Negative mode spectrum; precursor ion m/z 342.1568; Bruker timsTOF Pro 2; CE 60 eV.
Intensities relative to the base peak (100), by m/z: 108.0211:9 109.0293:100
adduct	[M-H]-
formula	C17H21N5O3
smiles	O=C(NCc1nnc2n1CCCC2)NCC1COc2ccccc2O1
